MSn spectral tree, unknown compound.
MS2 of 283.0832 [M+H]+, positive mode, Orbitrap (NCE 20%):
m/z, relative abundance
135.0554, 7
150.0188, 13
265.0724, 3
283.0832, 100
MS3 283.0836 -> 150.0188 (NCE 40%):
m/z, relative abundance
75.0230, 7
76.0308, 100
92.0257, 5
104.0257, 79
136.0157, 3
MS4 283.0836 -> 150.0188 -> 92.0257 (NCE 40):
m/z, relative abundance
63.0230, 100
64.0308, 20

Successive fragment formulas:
C14H11N4O3+ -(C7H7N3)-> C7H4NO3+ -(CNO2)-> C6H4O+
1. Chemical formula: C14H10N4O3
2. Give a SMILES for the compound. O=C(Nc1nc2ccccc2[nH]1)c1cccc([N+](=O)[O-])c1
